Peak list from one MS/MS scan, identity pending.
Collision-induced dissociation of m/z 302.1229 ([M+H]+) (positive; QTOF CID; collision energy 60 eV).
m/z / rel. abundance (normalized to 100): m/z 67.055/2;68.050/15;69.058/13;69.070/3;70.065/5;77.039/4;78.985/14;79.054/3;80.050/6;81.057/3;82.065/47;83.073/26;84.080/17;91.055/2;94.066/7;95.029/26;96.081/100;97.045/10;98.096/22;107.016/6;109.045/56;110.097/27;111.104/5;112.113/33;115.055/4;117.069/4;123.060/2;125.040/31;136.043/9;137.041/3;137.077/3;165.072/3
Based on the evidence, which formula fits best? C14H20FNO3S
Top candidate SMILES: CS(=O)(=O)CCN1CCC(Oc2ccc(F)cc2)CC1
Proposed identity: 4-(4-fluorophenoxy)-1-(2-methanesulfonylethyl)piperidine
